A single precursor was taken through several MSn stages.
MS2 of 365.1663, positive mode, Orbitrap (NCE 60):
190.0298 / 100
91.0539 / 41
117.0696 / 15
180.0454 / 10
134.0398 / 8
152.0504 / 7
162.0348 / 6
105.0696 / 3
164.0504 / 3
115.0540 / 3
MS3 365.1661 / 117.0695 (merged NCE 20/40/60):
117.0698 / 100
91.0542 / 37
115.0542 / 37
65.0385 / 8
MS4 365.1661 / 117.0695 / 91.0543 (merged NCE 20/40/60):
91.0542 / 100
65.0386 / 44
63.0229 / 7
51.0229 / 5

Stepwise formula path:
C22H22FN2O2+, minus C13H13FN2O2 gives C9H9+, minus C2H2 gives C7H7+
Precursor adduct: [M+H]+. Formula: C22H21FN2O2. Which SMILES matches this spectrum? CC1C(Cc2ccccc2)CCN1C(=O)c1cc(F)c2[nH]c(=O)ccc2c1.
